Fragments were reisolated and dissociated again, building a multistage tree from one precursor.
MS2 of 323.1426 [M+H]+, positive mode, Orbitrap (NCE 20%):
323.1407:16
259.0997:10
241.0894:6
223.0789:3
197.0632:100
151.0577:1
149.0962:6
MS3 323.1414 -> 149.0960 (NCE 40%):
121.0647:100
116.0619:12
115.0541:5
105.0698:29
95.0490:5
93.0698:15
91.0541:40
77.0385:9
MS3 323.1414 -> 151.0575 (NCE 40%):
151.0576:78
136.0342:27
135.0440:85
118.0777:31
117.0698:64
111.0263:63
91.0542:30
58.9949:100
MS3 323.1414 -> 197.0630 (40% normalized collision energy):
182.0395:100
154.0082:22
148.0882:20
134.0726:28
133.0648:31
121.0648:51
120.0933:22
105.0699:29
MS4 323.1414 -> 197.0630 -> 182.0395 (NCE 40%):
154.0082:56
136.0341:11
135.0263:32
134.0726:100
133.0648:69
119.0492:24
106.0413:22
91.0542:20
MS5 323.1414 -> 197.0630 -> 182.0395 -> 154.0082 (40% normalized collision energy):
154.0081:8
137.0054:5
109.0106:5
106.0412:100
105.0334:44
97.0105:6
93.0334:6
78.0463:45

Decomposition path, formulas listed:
C16H23N2O3S+ -(C6H10N2O2S)-> C10H13O+
C16H23N2O3S+ -(C7H12N2O3)-> C9H11S+
C16H23N2O3S+ -(C6H10N2O)-> C10H13O2S+ -(CH3)-> C9H10O2S+ -(C2H4)-> C7H6O2S+
Q: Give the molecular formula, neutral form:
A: C16H22N2O3S
Q: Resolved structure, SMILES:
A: CCOc1ccc(C(C)(C)C)cc1S(=O)(=O)n1ccc(C)n1
